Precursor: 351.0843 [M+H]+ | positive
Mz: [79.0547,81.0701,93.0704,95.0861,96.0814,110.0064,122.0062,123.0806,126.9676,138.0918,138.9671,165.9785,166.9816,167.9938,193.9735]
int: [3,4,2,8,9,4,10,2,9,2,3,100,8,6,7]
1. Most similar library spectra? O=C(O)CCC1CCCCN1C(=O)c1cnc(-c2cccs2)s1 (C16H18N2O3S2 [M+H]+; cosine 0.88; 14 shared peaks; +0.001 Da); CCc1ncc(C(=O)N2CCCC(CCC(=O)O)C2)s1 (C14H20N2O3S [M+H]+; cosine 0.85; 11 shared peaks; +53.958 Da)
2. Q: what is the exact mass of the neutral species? 350.0759
3. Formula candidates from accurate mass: C14H23O4PS2 (-1.5 ppm), C16H18N2O3S2 (+3.3 ppm), C17H19O4PS (+8.2 ppm), C17H15FO7 (-9.0 ppm); 124 CHNOPSFCl formulas within 10 ppm
4. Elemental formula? C16H18N2O3S2
5. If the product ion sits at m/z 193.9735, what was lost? C8H15NO2
6. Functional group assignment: carboxylic acid, amide, piperidine, thiophene, thiazole
7. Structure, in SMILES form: O=C(O)CCC1CCCN(C(=O)c2cnc(-c3ccsc3)s2)C1
8. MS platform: Bruker timsTOF Pro 2
9. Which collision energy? 60 eV
10. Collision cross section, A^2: 180.4
